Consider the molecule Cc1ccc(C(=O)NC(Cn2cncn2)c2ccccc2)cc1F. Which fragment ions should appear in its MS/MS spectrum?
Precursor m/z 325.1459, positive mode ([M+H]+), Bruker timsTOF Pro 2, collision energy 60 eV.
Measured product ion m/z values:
> 77.0398/6
> 83.0307/15
> 89.0395/2
> 103.0548/8
> 109.0460/100
> 136.0564/6
> 137.0404/32
> 137.0531/4
Collision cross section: 261.4
